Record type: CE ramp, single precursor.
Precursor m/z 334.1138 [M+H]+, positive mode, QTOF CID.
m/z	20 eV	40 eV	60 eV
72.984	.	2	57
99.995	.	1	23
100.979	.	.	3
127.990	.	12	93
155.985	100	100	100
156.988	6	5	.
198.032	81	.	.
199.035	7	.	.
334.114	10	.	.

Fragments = 198.032 C9H9ClNO2+; 155.985 C6H3ClNO2+; 127.990 C5H3ClNO+; 99.995 C4H3ClN+
Formula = C14H18ClF2N3O2
Smiles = CC(C)Oc1ncc(C(=O)N2CCNCC2C(F)F)cc1Cl
